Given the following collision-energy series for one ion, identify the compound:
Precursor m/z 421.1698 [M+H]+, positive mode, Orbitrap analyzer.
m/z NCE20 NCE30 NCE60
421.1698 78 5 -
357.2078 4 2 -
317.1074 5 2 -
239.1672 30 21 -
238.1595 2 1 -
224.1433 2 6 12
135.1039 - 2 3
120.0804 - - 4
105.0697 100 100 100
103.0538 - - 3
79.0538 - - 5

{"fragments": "239.1672 C17H21N+, 224.1433 C16H18N+, 105.0697 C8H9+", "formula": "C23H24N4O2S", "smiles": "Cc1ccccc1CN(c1ccc(C(C)C)cc1)S(=O)(=O)c1cccn2cnnc12"}
